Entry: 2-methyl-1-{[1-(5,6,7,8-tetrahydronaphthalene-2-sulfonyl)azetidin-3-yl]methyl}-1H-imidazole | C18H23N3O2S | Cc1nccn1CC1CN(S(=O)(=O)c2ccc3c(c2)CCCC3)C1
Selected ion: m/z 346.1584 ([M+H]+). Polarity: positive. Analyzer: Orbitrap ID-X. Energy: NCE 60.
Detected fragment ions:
       m/z   Relative        ion
================================
    68.049          5     C4H6N+
    82.065         10
    83.060         20    C4H7N2+
    91.054         65      C7H7+
    95.060          5    C5H7N2+
    96.068          3    C5H8N2+
   103.054          3      C8H7+
   115.054          2      C9H7+
   116.062         13      C9H8+
   121.076          8    C7H9N2+
   122.083          4   C7H10N2+
   123.091        100   C7H11N2+
   129.070         17     C10H9+
   131.085         19    C10H11+
   149.096         30
   159.092         67
   195.048          4 C10H11O2S+
   346.160          4
